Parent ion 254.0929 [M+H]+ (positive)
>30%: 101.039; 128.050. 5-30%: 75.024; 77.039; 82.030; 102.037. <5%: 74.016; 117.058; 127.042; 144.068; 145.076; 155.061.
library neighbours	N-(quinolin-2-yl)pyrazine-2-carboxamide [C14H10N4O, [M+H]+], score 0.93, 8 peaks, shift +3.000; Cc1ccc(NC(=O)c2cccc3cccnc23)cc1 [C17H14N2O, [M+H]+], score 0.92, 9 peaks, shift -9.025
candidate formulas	C14H11N3O2 (+2.0 ppm), C11H12FN3O3 (-2.6 ppm), C12H16NO3P (-4.6 ppm); 17 CHNOPSFCl formulas within 10 ppm
formula	C14H11N3O2
precursor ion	C14H12N3O2+
fragments	128.050 C9H6N+, 82.030 C4H4NO+, 77.039 C6H5+
smiles	Cc1cc(C(=O)Nc2ccc3ccccc3n2)on1
instrument	Bruker timsTOF Pro 2
collision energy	60 eV
ccs	154.9
